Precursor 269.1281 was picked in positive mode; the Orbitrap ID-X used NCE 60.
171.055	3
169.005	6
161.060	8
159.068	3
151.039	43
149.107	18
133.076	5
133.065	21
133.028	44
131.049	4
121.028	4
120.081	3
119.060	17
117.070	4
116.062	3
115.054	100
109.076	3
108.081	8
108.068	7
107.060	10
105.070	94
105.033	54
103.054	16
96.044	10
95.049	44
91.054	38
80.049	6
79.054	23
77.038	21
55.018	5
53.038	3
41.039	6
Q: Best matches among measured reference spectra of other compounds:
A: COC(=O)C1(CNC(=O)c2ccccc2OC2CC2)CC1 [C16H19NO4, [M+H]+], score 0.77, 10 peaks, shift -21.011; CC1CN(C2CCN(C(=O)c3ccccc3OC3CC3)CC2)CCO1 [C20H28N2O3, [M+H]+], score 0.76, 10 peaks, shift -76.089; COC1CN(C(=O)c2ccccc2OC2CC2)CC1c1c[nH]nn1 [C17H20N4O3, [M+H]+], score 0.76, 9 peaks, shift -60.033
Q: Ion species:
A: [M+H]+
Q: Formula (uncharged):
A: C16H16N2O2
Q: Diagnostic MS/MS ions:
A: 105.033 = benzoyl, 77.038 = phenyl
Q: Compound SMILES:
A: CN(C(=O)c1ccccc1OC1CC1)c1ccccn1
